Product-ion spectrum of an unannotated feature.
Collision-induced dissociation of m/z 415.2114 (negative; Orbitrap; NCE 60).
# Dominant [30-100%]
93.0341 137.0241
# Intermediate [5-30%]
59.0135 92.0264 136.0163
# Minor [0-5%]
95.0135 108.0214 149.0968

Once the [M-H]- adduct is accounted for, M = 415.2114 + 1.0073 = 416.2187 Da.
47 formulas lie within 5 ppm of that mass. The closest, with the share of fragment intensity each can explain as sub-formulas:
C18H33N4O5P -0.4 ppm, 100%
C24H32O6 -2.9 ppm, 100%
C22H31F3O4 +3.0 ppm, 100%
C20H28N6O4 +3.5 ppm, 100%
Parsimony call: C24H32O6 (-2.9 ppm, RDBE 9) beats C22H31F3O4, which covers the fragments equally but needs more heteroatom kinds.
Diagnostic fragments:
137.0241 C7H5O3-, loss of C17H26O3
136.0163 C7H4O3-, loss of C17H27O3
93.0341 C6H5O-, loss of C18H26O5
92.0264 C6H4O-, loss of C18H27O5
59.0135 C2H3O2-, loss of C22H28O4; acetate or sugar cross-ring ion
These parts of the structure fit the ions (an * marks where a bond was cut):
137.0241 *OC(=O)c1ccc(O)cc1
136.0163 *OC(=O)c1ccc(O)cc1
93.0341 *c1ccc(O)cc1
92.0264 *c1ccc(O)cc1
The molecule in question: 8-Daucene-2,4,6-triol, O-(4-Hydroxybenzoyl), 2-Ac (C24H32O6), SMILES CC(=O)OC1CC(O)(C(C)C)C2C(OC(=O)c3ccc(O)cc3)CC(C)=CCC12C.
